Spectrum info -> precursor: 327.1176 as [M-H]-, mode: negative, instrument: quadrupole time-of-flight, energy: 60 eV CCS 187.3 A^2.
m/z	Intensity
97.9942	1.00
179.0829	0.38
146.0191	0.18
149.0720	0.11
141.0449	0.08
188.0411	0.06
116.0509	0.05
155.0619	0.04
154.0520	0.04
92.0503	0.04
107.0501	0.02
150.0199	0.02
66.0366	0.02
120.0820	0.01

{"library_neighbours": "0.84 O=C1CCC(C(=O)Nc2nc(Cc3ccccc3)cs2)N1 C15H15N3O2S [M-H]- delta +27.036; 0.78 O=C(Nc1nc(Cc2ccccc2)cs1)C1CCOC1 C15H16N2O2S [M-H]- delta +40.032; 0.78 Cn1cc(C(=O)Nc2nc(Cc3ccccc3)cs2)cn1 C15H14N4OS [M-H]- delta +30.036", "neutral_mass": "328.1245", "formula": "C18H20N2O2S", "fragments": "188.0411 C10H8N2S-, 97.9942 C3H2N2S-, 92.0503 C6H6N-", "smiles": "O=C(Nc1nc(Cc2ccccc2)cs1)C1CC12CCOCC2", "name": "N-(4-benzyl-1,3-thiazol-2-yl)-6-oxaspiro[2.5]octane-1-carboxamide"}
